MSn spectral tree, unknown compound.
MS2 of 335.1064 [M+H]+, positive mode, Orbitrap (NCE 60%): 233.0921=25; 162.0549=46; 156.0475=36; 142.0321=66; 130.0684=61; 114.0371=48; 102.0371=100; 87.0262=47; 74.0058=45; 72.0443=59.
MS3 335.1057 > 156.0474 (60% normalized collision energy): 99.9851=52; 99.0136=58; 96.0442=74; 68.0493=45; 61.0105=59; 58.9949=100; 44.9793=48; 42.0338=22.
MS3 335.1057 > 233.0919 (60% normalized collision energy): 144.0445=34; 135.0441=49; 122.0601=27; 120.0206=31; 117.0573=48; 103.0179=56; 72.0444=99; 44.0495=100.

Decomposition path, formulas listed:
C16H19N2O4S+ -(C9H9NO3)-> C7H10NOS+
C16H19N2O4S+ -(C4H6OS)-> C12H13N2O3+
FORMULA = C16H18N2O4S
SMILES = O=C(OC)c1ccc(N2C(=O)CC(N3CCSCC3)C2=O)cc1
NAME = methyl 4-(2,5-dioxo-3-thiomorpholin-4-ylpyrrolidin-1-yl)benzoate
